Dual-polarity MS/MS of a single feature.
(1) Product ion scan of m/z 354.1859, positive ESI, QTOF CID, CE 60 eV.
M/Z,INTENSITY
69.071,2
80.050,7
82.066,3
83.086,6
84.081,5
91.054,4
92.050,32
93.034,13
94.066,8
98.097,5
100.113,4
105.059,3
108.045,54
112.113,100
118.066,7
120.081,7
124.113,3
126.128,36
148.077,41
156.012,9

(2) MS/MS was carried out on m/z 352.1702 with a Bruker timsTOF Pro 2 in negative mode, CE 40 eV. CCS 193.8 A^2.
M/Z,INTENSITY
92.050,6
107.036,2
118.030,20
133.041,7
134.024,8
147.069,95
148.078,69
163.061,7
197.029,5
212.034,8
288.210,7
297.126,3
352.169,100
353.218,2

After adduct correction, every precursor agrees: 353.1786 from 354.1859 as [M+H]+, 353.1775 from 352.1702 as [M-H]-.
{"formula": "C17H27N3O3S", "fragments": "from the [M-H]- precursor, 197.029 C9H9O3S-, 148.078 C9H10NO-, 147.069 C9H9NO-, 118.030 C7H4NO-, 92.050 C6H6N-", "smiles": "CCC(=O)Nc1ccc(S(=O)(=O)NCCN2CCCC(C)C2)cc1"}
